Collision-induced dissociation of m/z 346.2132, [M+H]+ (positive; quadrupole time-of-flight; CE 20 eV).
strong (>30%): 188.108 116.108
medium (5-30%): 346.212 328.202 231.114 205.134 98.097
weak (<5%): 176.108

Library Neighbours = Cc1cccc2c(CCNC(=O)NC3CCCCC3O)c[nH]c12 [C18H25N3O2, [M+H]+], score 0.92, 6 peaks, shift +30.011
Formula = C19H27N3O3
Fragments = 205.134 C12H17N2O+, 188.108 C12H14NO+, 116.108 C6H14NO+
Smiles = O=C(NCc1ccc(N2CCCCC2=O)cc1)NC1CCCCC1O
